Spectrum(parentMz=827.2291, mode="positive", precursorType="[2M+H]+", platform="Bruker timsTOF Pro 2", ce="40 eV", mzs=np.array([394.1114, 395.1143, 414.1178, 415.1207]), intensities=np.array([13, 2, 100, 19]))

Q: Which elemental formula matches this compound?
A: C20H14F3N5O2
Q: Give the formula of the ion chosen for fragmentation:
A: C40H29F6N10O4+
Q: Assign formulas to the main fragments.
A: 414.1178 C20H15F3N5O2+; 394.1114 C20H14F2N5O2+
Q: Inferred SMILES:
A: N(C(=O)Cc1cccc(C(F)(F)F)c1)c1ccc(-n2ncc3c(=O)[nH]cnc32)cc1
